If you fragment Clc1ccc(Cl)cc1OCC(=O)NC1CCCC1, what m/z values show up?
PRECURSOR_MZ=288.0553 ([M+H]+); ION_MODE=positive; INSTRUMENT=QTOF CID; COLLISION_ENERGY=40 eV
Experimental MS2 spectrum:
- 111.0000 / 75 <C6H4Cl+>
- 144.9612 / 30 <C6H3Cl2+>
- 146.9770 / 47 <C6H5Cl2+>
- 174.9720 / 100 <C7H5Cl2O+>
CCS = 166.3
